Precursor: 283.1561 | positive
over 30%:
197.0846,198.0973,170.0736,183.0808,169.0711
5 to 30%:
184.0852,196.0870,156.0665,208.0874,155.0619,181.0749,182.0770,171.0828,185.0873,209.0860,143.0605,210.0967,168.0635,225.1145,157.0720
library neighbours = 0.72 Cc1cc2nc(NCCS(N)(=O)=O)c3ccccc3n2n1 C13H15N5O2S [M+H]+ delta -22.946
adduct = [M+H]+
formula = C16H18N4O
groups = aniline nitrogen; nitrile; benzene ring; pyrazole
smiles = C1(C)CN(c2cccc(-n3cccn3)c2C#N)CCCO1
instrument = Bruker timsTOF Pro 2
collision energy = 40 eV
ccs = 166.5
